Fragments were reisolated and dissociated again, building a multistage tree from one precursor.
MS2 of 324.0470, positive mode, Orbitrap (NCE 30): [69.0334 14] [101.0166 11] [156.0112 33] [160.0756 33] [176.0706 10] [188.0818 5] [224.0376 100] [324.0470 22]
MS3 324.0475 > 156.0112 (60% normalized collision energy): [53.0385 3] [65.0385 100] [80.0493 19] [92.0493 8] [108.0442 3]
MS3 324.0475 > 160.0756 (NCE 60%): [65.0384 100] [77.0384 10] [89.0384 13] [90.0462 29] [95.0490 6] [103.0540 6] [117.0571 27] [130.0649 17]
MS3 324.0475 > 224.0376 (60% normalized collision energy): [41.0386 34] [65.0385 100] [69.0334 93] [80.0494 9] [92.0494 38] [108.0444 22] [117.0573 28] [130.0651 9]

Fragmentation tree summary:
C13H14N3O3S2+ -(C7H8N2OS)-> C6H6NO2S+
C13H14N3O3S2+ -(C3H4N2O2S2)-> C10H10NO+
C13H14N3O3S2+ -(C3H4N2S)-> C10H10NO3S+
ADDUCT	[M+H]+
FORMULA	C13H13N3O3S2
SMILES	S(=O)(=O)(Nc1nccs1)c1ccc(NC(=O)C2CC2)cc1
NAME	N-[4-(1,3-thiazol-2-ylsulfamoyl)phenyl]cyclopropanecarboxamide
